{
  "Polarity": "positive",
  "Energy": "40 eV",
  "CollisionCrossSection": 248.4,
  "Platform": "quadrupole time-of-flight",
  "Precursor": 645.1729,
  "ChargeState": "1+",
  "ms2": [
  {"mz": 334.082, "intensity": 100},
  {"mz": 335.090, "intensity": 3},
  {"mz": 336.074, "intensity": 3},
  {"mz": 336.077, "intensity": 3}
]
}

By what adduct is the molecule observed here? [2M+Na]+
Give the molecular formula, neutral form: C11H16F3N3O2S
